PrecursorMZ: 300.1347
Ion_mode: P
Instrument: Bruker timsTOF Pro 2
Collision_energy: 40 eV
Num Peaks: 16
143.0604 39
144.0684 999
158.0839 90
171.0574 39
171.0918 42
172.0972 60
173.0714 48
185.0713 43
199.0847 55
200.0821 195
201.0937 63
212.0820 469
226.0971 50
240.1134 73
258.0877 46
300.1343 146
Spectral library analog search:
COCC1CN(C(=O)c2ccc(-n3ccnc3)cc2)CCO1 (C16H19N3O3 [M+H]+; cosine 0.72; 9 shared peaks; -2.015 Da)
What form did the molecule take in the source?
[M+H]+
What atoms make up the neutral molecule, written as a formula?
C16H17N3O3
Which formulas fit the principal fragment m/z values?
240.1134 C14H14N3O+; 226.0971 C13H12N3O+; 212.0820 C12H10N3O+; 200.0821 C11H10N3O+; 144.0684 C9H8N2+
Degree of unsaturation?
10
Best-matching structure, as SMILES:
COC(=O)CN(C(=O)c1ccc(-n2ccnc2)cc1)C1CC1
